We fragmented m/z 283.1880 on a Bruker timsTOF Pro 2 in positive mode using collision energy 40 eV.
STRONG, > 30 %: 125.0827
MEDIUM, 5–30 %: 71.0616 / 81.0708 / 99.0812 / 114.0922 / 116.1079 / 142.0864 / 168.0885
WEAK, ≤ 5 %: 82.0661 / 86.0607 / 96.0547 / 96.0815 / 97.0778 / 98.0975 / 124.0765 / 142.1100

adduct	[M+H]+
candidate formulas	C12H22N6O2 (+1.1 ppm), C7H23ClN10 (+4.1 ppm), C20H23F (+8.3 ppm); 13 CHNOPSFCl formulas within 10 ppm
formula	C12H22N6O2
precursor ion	C12H23N6O2+
smiles	CN(C)c1nnc(CNC(=O)N2CCCC2(C)CO)[nH]1
